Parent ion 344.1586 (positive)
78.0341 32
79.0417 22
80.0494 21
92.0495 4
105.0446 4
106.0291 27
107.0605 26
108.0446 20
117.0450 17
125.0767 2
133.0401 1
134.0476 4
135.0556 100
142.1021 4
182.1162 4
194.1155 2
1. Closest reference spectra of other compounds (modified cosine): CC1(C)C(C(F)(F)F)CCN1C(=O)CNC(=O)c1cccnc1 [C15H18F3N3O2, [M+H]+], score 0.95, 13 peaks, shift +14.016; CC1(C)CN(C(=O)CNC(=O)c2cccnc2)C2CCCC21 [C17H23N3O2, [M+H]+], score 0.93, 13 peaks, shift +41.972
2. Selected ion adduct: [M+H]+
3. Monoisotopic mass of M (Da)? 343.1508
4. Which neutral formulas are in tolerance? C12H30N3O2PS2 (-1.1 ppm), C16H20F3N3O2 (+1.6 ppm), C14H17N9O2 (+2.3 ppm), C13H29NO5S2 (+7.6 ppm), C14H19F6N3 (+8.8 ppm); 51 CHNOPSFCl formulas within 10 ppm
5. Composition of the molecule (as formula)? C16H20F3N3O2
6. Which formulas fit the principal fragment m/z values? 135.0556 C7H7N2O+, 107.0605 C6H7N2+, 106.0291 C6H4NO+, 79.0417 C5H5N+, 78.0341 C5H4N+
7. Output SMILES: CC1(C)CN(C(=O)CNC(=O)c2cccnc2)CCC1C(F)(F)F
8. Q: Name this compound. N-{2-[3,3-dimethyl-4-(trifluoromethyl)piperidin-1-yl]-2-oxoethyl}pyridine-3-carboxamide
9. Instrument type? Bruker timsTOF Pro 2
10. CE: 60 eV
11. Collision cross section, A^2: 189.1
